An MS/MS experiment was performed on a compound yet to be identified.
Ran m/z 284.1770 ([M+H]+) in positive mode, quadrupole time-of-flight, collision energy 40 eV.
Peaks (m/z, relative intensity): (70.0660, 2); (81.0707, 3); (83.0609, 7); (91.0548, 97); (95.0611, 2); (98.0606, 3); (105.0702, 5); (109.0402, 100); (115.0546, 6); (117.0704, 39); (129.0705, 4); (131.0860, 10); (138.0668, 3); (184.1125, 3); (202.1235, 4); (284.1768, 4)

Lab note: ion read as [M+H]+, so M = 284.1770 - 1.0073 = 283.1697 Da.
Searched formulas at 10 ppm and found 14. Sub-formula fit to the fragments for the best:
C14H22FN3O2 +0.4 ppm, 93%
C15H26NO2P -1.4 ppm, 55%
C17H21N3O +4.5 ppm, 99%
C14H25N3OS -7.5 ppm, 93%
C10H18FN9 +9.9 ppm, 61%
Formula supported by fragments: C17H21N3O, +4.5 ppm, RDBE 9.
Main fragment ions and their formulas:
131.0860 C10H11+, loss of C7H11N3O
117.0704 C9H9+, loss of C8H13N3O
109.0402 C5H5N2O+, loss of C12H17N
91.0548 C7H7+, loss of C10H15N3O; benzyl/tropylium
83.0609 C4H7N2+, loss of C13H15NO
Portions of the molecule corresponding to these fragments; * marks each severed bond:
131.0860 *CC(*)CCc1ccccc1
117.0704 *C(*)CCc1ccccc1
109.0402 *C(=O)c1ccnn1C
91.0548 *Cc1ccccc1
Answer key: 1-methyl-5-[2-(2-phenylethyl)pyrrolidine-1-carbonyl]-1H-pyrazole (C17H21N3O); SMILES Cn1nccc1C(=O)N1CCCC1CCc1ccccc1
